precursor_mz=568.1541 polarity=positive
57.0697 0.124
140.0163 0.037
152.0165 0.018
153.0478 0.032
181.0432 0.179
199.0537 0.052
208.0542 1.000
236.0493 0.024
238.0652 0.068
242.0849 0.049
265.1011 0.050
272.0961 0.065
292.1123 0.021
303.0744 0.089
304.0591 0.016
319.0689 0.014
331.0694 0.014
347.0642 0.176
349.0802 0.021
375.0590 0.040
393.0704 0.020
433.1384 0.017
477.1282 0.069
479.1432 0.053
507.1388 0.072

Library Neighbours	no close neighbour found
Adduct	[M+H]+
Formula	C23H29N5O8S2
Class	Organoheterocyclic compounds > Lactams > Beta lactams
Groups	ester, amide, lactam, carbamate, thioether, thiazole
Smiles	N12C(=O)C(NC(=O)C(=CCC)c3csc(N)n3)C1SCC(COC(N)=O)=C2C(=O)OCOC(=O)C(C)(C)C
Name	Cefcapene pivoxil
Instrument	Orbitrap ID-X
Collision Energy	20% (normalized)
